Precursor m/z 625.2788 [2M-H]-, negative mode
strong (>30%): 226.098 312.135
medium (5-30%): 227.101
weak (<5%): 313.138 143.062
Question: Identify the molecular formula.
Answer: C17H19N3O3
Question: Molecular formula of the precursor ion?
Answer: C34H37N6O6-
Question: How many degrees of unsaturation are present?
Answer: 10
Question: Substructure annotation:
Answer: carboxylic acid, amide, benzene ring, pyrazole
Question: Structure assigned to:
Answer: 3-{N-cyclopropyl-1-[4-(1H-pyrazol-1-yl)phenyl]formamido}-2-methylpropanoic acid
Question: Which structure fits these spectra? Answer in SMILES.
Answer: CC(CN(C(=O)c1ccc(-n2cccn2)cc1)C1CC1)C(=O)O
Question: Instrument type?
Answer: Bruker timsTOF Pro 2
Question: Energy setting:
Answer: 40 eV
Question: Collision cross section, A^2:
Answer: 241.4
